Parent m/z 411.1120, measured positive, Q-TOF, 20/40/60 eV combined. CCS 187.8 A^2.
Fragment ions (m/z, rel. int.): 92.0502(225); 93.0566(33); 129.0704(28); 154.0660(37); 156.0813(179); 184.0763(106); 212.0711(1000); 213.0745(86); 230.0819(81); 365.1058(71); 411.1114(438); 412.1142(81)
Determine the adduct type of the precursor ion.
[M+H]+
What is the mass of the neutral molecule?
410.1033
Formula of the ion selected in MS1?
C22H20ClN2O4+
Q: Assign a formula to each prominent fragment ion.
212.0711 C13H10NO2+; 156.0813 C11H10N+; 92.0502 C6H6N+
Formula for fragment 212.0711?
C13H10NO2+
Which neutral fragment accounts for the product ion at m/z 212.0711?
C9H10ClNO2
Which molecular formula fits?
C22H19ClN2O4
How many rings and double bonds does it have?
14
Contained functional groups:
carboxylic acid, amide, benzene ring, pyridine, aryl chloride
Proposed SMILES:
c1cccc(CC(NC(=O)c2cccc(OCc3cccnc3)c2)C(=O)O)c1Cl
